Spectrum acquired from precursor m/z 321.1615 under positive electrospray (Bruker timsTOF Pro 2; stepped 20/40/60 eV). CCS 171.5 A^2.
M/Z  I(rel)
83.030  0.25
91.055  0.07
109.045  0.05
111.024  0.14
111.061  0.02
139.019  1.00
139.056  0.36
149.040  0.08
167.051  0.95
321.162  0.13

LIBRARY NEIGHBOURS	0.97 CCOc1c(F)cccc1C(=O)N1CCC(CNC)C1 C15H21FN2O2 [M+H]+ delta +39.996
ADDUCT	[M+H]+
NEUTRAL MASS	320.1536
FORMULA	C17H21FN2O3
FRAGMENTS	167.051 C9H8FO2+; 149.040 C9H6FO+; 139.056 C8H8FO+; 139.019 C7H4FO2+; 111.024 C6H4FO+; 109.045 C7H6F+; 91.055 C7H7+; 83.030 C5H4F+
DIAGNOSTIC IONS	109.045 = fluorobenzyl
SMILES	CCOc1c(F)cccc1C(=O)N1CCCC2C(=O)N(C)CC21
